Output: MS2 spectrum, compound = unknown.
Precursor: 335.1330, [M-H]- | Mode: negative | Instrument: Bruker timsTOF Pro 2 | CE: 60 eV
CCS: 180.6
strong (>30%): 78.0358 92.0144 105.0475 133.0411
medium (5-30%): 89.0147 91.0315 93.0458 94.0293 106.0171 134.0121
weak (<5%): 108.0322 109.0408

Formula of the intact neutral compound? C16H18F2N4O2. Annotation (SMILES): CC(c1ccncc1)N(C)C(=O)Nc1cccc(OCC(F)F)n1.
